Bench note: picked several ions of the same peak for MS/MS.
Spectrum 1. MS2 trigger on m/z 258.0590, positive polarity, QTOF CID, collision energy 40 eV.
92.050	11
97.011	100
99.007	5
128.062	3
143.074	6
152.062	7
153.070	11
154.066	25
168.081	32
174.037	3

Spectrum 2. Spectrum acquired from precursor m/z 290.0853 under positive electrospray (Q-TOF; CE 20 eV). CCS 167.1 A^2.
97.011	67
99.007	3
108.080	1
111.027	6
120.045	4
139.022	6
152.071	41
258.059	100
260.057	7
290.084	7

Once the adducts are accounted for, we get 289.0779 from 258.0590 as [M+H-CH3OH]+; 289.0780 from 290.0853 as [M+H]+.
FORMULA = C15H15NO3S
FRAGMENTS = from the [M+H]+ precursor, 258.059 C14H12NO2S+, 152.071 C8H10NO2+, 139.022 C7H7OS+, 111.027 C6H7S+, 97.011 C5H5S+
SMILES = COC(=O)c1cccc(NC(=O)CCc2cccs2)c1
